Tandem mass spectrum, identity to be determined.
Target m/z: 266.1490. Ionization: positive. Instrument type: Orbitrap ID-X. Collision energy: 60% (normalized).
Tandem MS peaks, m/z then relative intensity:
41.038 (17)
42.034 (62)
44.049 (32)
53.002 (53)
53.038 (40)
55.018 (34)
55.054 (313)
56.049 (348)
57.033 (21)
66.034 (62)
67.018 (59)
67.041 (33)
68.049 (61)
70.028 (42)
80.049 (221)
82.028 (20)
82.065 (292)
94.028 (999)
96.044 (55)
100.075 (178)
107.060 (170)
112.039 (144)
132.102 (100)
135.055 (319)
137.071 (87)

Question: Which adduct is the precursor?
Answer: [M+H]+
Question: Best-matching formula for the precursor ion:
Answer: C13H20N3O3+
Question: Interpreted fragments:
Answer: 135.055 C7H7N2O+, 94.028 C5H4NO+, 82.065 C5H8N+, 56.049 C3H6N+, 55.054 C4H7+
Question: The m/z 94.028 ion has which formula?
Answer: C5H4NO+
Question: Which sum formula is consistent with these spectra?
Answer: C13H19N3O3
Question: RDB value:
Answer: 6
Question: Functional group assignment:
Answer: amide; alcohol; methoxy; pyrrolidine; pyrimidine
Question: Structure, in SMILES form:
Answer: COC1CC(CO)N(C(=O)c2cnc(C)nc2C)C1
